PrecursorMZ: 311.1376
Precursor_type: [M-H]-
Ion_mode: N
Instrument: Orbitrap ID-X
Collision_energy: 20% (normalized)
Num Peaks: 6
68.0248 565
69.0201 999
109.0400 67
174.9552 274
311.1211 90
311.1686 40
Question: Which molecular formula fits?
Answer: C14H16N8O
Question: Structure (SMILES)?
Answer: O=C(CCCn1cnnn1)Nc1ccc(Cn2cncn2)cc1
